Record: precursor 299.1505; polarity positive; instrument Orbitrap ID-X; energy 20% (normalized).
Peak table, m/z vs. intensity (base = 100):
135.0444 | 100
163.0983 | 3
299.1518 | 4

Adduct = [M+H]+
Neutral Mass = 298.1430
Candidate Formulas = C8H20ClFN8O (-0.1 ppm), C16H18N4O2 (+0.8 ppm), C9H18N10S (-1.5 ppm), C12H23FO7 (+1.5 ppm), C10H24Cl2N6 (-2.4 ppm); 13 CHNOPSFCl formulas within 5 ppm
Formula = C16H18N4O2
Rdbe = 10
Groups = tertiary amine; benzene ring; piperazine; pyrimidine
Smiles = c1cnc(N2CCN(Cc3ccc4c(c3)OCO4)CC2)nc1
Name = piribedil
